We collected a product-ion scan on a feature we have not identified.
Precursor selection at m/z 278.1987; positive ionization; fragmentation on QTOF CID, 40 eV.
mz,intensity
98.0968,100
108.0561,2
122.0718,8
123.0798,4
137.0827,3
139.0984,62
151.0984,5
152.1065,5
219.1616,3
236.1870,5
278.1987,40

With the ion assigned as [M+H]+, the free molecule has mass 278.1987 - 1.0073 = 277.1914.
7 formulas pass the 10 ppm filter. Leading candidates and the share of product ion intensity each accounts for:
C11H24FN5O2 +0.1 ppm, 86%
C12H28N3O2P -1.8 ppm, 90%
C14H23N5O +4.2 ppm, 100%
C13H27NO5 +9.0 ppm, 58%
Top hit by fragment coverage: C14H23N5O [+4.2 ppm, RDBE 6]
Can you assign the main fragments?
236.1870 C12H22N5+, loss of ketene (C2H2O)
151.0984 C7H11N4+, loss of C7H13NO
139.0984 C6H11N4+, loss of C8H13NO
123.0798 C8H11O+, loss of C6H13N5
122.0718 C6H8N3+, loss of C8H16N2O
98.0968 C6H12N+, loss of C8H12N4O
Which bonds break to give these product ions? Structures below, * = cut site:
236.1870 *N1CCC(CNc2ccnc(N(C)C)n2)CC1
151.0984 *CNc1ccnc(N(C)C)n1
139.0984 *Nc1ccnc(N(C)C)n1
122.0718 *c1ccnc(N(C)C)n1
The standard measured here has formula C14H23N5O and structure C(C)(=O)N1CCC(CNc2ccnc(N(C)C)n2)CC1.
